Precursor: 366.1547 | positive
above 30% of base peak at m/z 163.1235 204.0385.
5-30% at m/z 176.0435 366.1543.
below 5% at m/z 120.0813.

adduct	[M+H]+
formula	C17H18F3N5O
fragments	204.0385 C7H5F3N3O+; 176.0435 C6H5F3N3+; 163.1235 C10H15N2+
smiles	O=C(CNc1nccc(C(F)(F)F)n1)N1CCN(c2ccccc2)CC1
instrument	Bruker timsTOF Pro 2
collision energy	20 eV
ccs	184.5
